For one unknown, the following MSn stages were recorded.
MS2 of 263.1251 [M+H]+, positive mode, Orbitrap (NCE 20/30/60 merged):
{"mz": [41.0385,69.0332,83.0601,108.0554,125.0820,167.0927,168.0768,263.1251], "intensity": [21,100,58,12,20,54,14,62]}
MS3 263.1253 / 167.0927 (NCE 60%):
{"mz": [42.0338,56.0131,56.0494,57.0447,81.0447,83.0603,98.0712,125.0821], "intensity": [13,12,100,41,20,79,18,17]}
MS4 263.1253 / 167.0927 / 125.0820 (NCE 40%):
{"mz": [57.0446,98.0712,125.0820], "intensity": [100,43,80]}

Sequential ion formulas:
C11H15N6O2+, minus C4H4N2O gives C7H11N4O+, minus C2H2O gives C5H9N4+
Which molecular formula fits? C11H14N6O2. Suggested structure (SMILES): Cc1nc(Cn2nnc(NC(=O)C3CC3)c2C)no1.
